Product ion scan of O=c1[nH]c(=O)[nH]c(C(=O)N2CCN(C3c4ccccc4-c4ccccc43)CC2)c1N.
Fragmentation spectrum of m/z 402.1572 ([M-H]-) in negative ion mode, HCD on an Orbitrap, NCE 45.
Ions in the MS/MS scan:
41.9981;97,
81.9929;15,
83.0245;35,
109.0038;18,
126.0303;79,
138.0303;15,
139.0382;100,
152.0095;26,
152.0460;30,
154.0616;33,
181.0361;27,
182.0438;59,
192.0814;18,
194.0800;17,
359.1508;23
